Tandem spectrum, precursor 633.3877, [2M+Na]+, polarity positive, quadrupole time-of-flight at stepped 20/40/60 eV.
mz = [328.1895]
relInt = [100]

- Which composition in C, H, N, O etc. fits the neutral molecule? C18H27NO3
- Exercise: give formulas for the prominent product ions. 328.1895 C18H27NNaO3+
